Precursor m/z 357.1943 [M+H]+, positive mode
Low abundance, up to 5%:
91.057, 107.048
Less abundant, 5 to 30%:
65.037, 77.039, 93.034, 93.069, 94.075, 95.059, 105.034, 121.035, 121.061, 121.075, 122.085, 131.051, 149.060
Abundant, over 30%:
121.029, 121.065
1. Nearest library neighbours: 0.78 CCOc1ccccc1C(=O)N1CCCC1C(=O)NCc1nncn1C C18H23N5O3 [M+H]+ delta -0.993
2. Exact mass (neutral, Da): 356.1848
3. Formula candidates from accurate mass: C14H30FN2O5P (-1.7 ppm), C14H30F2N4S2 (-2.7 ppm), C17H34Cl2O3 (-4.1 ppm), C24H24N2O (-5.2 ppm), C19H24N4O3 (+6.1 ppm); 50 CHNOPSFCl formulas within 10 ppm
4. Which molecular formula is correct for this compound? C19H24N4O3
5. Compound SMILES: CCOc1ccccc1C(=O)N1CCCC1C(=O)NC(C)c1cn[nH]c1
6. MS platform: Bruker timsTOF Pro 2
7. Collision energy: 60 eV
8. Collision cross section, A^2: 187.8
